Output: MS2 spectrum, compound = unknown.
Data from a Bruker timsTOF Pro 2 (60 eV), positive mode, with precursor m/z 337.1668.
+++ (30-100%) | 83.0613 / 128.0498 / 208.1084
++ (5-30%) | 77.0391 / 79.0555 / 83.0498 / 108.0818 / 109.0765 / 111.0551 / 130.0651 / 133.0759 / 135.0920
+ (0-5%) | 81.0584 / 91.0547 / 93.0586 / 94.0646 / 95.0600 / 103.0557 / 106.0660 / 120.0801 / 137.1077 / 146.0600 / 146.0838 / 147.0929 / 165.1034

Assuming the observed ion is [M+H]+, M is 337.1668 - 1.0073 = 336.1595 Da.
formula_candidates=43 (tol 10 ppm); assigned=C19H20N4O2; error=+2.7 ppm; rdbe=12
Explained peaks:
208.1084 C10H14N3O2+, loss of C9H7N
135.0920 C8H11N2+, loss of C11H10N2O2
130.0651 C9H8N+, loss of C10H13N3O2
128.0498 C9H6N+, loss of C10H15N3O2
83.0613 C4H7N2+, loss of C15H14N2O2
Proposed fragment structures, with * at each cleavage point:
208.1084 *C(=O)NC1CCOC(c2cncn2C)C1
130.0651 *c1nccc2ccccc12
128.0498 *c1nccc2ccccc12
83.0613 *c1cncn1C
Annotation: Cn1cncc1C1CC(NC(=O)c2nccc3ccccc23)CCO1, C19H20N4O2
